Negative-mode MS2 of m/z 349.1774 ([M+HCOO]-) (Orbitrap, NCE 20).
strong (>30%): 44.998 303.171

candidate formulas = C10H24N8OS (-0.6 ppm), C17H24N2O3 (+1.7 ppm), C15H26F2N2S (+2.4 ppm), C12H25ClN6O (+4.5 ppm); 7 CHNOPSFCl formulas within 5 ppm
formula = C17H24N2O3
smiles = COCCNC(=O)c1cccc(NC(=O)C2CCCCC2)c1
